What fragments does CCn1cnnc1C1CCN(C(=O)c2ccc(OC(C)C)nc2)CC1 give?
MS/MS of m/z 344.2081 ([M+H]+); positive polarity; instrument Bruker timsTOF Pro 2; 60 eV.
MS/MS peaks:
strong (>30%): 94.0292 [C5H4NO+] 122.0241 [C6H4NO2+]
medium (5-30%): 82.0658 [C5H8N+] 98.0716 [C4H8N3+] 136.0877 [C7H10N3+] 151.0985 [C7H11N4+] 153.1142 [C7H13N4+] 164.1190 [C9H14N3+] 181.1458 [C9H17N4+]
weak (<5%): 109.0768 [C6H9N2+] 110.0734 179.1301 [C9H15N4+]
